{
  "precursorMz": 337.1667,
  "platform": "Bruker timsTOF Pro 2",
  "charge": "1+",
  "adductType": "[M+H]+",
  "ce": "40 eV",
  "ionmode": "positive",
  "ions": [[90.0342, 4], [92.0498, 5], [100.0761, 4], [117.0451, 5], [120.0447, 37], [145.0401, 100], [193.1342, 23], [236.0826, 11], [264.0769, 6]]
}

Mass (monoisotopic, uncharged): 336.1586
Formula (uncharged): C19H20N4O2
Structure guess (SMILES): CCN(CC)C(=O)c1cccc(NC(=O)c2n[nH]c3ccccc23)c1
Which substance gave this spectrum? N-[3-(diethylcarbamoyl)phenyl]-1H-indazole-3-carboxamide
